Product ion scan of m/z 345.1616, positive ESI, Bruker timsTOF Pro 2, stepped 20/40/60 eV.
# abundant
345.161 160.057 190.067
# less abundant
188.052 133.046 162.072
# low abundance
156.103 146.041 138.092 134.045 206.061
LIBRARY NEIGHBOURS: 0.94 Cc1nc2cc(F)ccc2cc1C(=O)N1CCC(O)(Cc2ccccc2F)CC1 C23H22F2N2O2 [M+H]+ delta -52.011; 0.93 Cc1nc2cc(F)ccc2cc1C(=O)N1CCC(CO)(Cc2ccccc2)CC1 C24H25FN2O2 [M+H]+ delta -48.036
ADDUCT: [M+H]+
CANDIDATE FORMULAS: C10H24N4O9 (0.0 ppm), C19H21FN2O3 (+2.0 ppm), C17H26FO4P (-2.8 ppm); 64 CHNOPSFCl formulas within 10 ppm
FORMULA: C19H21FN2O3
SMILES: Cc1nc2cc(F)ccc2cc1C(=O)N1CCCCC1CCC(=O)O
NAME: 3-[1-(7-fluoro-2-methylquinoline-3-carbonyl)piperidin-2-yl]propanoic acid
